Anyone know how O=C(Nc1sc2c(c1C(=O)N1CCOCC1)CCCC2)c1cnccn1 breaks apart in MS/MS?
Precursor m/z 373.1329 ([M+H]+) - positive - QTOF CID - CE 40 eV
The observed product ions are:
m/z 79.029=11.1% C4H3N2+; 88.076=19.3% C4H10NO+; 107.024=9.4% C5H3N2O+; 181.033=2.3%; 206.028=3.6% C10H8NO2S+; 259.054=2.8% C13H11N2O2S+; 286.065=100.0% C14H12N3O2S+; 288.063=7.5%
Ion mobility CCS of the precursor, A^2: 187.0
